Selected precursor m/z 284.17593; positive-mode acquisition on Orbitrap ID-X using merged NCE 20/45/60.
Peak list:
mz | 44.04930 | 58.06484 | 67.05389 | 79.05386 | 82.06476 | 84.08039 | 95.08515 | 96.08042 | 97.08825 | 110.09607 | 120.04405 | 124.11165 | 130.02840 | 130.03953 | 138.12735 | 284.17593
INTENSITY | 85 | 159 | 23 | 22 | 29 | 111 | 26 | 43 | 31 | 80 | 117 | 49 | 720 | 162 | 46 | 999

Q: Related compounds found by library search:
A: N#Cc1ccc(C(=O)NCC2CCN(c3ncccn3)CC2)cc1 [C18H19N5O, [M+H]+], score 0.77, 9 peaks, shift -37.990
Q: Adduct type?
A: [M+H]+
Q: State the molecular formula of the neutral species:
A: C17H21N3O
Q: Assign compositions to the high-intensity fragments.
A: 138.12735 C9H16N+, 130.02840 C8H4NO+, 124.11165 C8H14N+, 120.04405 C7H6NO+, 110.09607 C7H12N+, 84.08039 C5H10N+, 58.06484 C3H8N+, 44.04930 C2H6N+
Q: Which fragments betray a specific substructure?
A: 84.08039 = tetrahydropyridinium (piperidine type)
Q: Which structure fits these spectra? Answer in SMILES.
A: CN1CCCC2CN(C(=O)c3cccc(C#N)c3)CCC21
